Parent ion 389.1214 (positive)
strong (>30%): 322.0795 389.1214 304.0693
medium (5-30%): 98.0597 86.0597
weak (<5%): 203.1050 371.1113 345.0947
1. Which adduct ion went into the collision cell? [M+H]+
2. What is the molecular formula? C19H15F3N4O2
3. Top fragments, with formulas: 322.0795 C15H11F3N3O2+; 304.0693 C15H9F3N3O+; 98.0597 C5H8NO+
4. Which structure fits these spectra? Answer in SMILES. C1CC(=O)N(Cc2cccc(NC(=O)c3cnc(C(F)(F)F)c(C#N)c3)c2)C1
5. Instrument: Orbitrap ID-X
6. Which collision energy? NCE 20
